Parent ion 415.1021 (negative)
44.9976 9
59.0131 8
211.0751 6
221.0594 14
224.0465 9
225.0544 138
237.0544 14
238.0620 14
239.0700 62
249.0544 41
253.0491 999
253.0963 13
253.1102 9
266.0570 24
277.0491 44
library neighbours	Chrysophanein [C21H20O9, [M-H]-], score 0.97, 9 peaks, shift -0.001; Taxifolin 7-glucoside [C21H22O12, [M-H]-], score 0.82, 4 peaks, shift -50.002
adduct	[M-H]-
candidate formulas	C21H20O9 (-3.3 ppm), C12H22FN4O9P (-3.5 ppm), C19H20ClF3N2O3 (-5.0 ppm); 117 CHNOPSFCl formulas within 5 ppm
formula	C21H20O9
rdbe	12
np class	Polyketides > Polycyclic aromatic polyketides
smiles	Cc1cc(O)c2c(c1)C(=O)c1cccc(OC3OC(CO)C(O)C(O)C3O)c1C2=O
name	Chrysophanol-8-O-beta-D-glucopyranoside
instrument	Orbitrap ID-X
collision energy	60% (normalized)
